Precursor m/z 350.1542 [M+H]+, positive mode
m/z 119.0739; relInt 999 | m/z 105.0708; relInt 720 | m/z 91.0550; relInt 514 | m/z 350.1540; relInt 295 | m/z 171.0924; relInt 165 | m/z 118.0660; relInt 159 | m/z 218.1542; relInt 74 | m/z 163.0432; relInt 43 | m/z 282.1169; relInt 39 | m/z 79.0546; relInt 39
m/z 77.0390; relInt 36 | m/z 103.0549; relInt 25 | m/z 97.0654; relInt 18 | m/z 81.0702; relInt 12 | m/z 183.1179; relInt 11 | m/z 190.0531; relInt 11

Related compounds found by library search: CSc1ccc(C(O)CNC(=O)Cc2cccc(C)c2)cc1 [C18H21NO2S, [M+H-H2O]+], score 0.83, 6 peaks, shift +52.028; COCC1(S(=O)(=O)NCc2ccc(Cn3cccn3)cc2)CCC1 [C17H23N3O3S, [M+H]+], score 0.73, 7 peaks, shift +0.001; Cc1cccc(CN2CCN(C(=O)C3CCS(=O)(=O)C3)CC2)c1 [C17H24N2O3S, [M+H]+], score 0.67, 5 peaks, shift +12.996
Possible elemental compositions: C13H26ClF2NO5 (+0.5 ppm), C17H23N3O3S (+2.6 ppm), C14H22ClF2N5O (-3.4 ppm), C10H24FN3O9 (-7.8 ppm); 61 CHNOPSFCl formulas within 10 ppm
What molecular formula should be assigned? C17H23N3O3S
Name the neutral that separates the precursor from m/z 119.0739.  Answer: C9H15N2O3S
Elucidated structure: O=S(=O)(CC1CCOCC1)NCc1ccc(Cn2cccn2)cc1
Instrument: Bruker timsTOF Pro 2
CE: 20/40/60 eV combined
Collision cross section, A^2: 174.8
